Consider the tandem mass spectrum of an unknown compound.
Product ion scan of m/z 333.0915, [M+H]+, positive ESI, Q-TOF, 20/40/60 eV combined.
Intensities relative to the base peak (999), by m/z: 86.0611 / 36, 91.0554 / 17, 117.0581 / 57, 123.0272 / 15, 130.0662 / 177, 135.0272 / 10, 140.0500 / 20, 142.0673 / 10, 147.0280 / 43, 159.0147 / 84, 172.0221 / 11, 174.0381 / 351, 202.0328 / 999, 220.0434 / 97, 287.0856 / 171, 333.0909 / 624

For [M+H]+ the neutral molecule weighs 333.0915 - 1.0073 = 332.0842.
formula_candidates=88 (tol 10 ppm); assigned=C16H16N2O4S; error=+3.4 ppm; rdbe=10
Annotated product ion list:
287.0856 C15H15N2O2S+, loss of formic acid (or H2O + CO) (CH2O2)
202.0328 C11H8NOS+, loss of C5H9NO3
174.0381 C10H8NS+, loss of C6H9NO4
159.0147 C9H5NS+, loss of C7H12NO4
86.0611 C4H8NO+, loss of C12H9NO3S
This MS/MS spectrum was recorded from Cc1ccc(-c2nc(C(=O)N3CCOC(C(=O)O)C3)cs2)cc1, which has the formula C16H16N2O4S.
